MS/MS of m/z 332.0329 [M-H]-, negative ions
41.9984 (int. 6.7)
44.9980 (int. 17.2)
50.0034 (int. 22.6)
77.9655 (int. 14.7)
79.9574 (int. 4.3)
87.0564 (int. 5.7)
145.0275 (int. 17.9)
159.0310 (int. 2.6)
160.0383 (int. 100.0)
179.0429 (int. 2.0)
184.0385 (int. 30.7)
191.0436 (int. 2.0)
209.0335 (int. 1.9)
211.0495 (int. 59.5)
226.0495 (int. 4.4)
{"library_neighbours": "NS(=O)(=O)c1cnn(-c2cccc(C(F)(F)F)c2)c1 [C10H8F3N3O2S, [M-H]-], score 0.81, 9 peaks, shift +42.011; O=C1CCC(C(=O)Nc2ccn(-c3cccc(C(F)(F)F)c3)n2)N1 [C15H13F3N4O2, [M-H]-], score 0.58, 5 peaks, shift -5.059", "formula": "C12H10F3N3O3S", "precursor_ion": "C12H9F3N3O3S-", "fragments": "211.0495 C10H6F3N2-, 145.0275 C7H4F3-, 50.0034 C3N-", "diagnostic_ions": "41.9984 = cyanate", "smiles": "C(C)(=O)NS(=O)(=O)c1cnn(-c2cccc(C(F)(F)F)c2)c1", "name": "N-({1-[3-(trifluoromethyl)phenyl]-1H-pyrazol-4-yl}sulfonyl)acetamide", "instrument": "Orbitrap ID-X", "collision_energy": "NCE 60%"}
